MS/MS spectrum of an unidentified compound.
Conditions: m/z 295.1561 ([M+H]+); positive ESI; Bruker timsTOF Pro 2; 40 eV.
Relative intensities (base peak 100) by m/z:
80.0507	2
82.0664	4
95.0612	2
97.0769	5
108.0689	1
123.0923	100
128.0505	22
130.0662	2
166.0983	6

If [M+H]+ is correct, the neutral compound is 295.1561 - 1.0073 = 294.1488 Da.
Mass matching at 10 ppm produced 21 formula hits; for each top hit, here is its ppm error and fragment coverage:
C14H19FN4O2 -1.3 ppm, 100%
C17H18N4O +2.6 ppm, 100%
C15H23N2O2P -3.0 ppm, 100%
C10H15FN10 +7.8 ppm, 100%
C14H22N4OS -8.9 ppm, 100%
Spectrum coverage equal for C17H18N4O and C10H15FN10. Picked C17H18N4O, +2.6 ppm, RDBE 11.
Subformula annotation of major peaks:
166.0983 C8H12N3O+, loss of C9H7N
128.0505 C9H6N+, loss of C8H13N3O
123.0923 C7H11N2+, loss of C10H8N2O
97.0769 C5H9N2+, loss of C12H10N2O
Portions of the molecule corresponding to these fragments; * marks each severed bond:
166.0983 *C(=O)NC(C)c1cnn(C)c1C
128.0505 *c1ccc2ccccc2n1
123.0923 *C(C)c1cnn(C)c1C
97.0769 *c1cnn(C)c1C
In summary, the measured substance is Cc1c(C(C)NC(=O)c2ccc3ccccc3n2)cnn1C, of composition C17H18N4O.
